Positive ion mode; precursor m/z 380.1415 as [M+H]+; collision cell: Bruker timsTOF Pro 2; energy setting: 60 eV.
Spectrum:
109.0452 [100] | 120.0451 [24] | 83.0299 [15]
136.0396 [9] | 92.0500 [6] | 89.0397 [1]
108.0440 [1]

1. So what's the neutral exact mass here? 379.1332
2. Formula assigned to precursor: C21H19FN3O3+
3. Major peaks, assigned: 136.0396 C7H6NO2+, 109.0452 C7H6F+, 92.0500 C6H6N+
4. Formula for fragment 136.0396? C7H6NO2+
5. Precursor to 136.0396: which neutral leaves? C14H13FN2O
6. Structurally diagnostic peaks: 109.0452 = fluorobenzyl
7. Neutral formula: C21H18FN3O3
8. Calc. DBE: 14
9. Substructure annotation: amide, benzene ring, pyridine, aryl fluoride
10. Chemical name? N-(4-{[(4-fluorophenyl)methyl]carbamoyl}phenyl)-4-methyl-6-oxo-1,6-dihydropyridine-3-carboxamide
11. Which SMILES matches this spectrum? Cc1cc(=O)[nH]cc1C(=O)Nc1ccc(C(=O)NCc2ccc(F)cc2)cc1
